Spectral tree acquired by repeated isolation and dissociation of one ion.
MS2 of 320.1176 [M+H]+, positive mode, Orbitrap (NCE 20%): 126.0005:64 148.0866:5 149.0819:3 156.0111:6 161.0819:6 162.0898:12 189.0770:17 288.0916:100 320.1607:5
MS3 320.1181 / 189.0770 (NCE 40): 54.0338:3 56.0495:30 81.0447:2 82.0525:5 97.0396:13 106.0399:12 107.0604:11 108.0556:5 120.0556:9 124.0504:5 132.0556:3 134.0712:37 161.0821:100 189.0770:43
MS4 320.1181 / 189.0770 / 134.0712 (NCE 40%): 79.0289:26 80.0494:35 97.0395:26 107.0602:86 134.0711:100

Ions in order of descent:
C14H18N5O2S+, minus C5H9NOS gives C9H9N4O+, minus C2HNO gives C7H8N3+
Question: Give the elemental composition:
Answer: C14H17N5O2S
Question: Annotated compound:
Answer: 2-{4-[4-(methoxymethyl)-1,3-thiazole-5-carbonyl]piperazin-1-yl}pyrazine
Question: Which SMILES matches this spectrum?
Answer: COCc1ncsc1C(=O)N1CCN(c2cnccn2)CC1
